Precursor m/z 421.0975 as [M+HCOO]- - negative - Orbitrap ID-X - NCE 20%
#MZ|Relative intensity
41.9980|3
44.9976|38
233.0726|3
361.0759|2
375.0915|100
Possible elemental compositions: C10H20ClF2N6O3P (+0.5 ppm), C19H18ClFN2O3 (+0.8 ppm), C10H19F6N2O4P (+1.7 ppm), C14H27Cl2FN2S2 (+4.3 ppm); 70 CHNOPSFCl formulas within 5 ppm
What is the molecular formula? C19H18ClFN2O3
Main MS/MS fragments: 375.0915 C19H17ClFN2O3-
Connectivity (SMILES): COc1ccc(Cl)cc1C(=O)NCC1CC(=O)N(c2ccc(F)cc2)C1
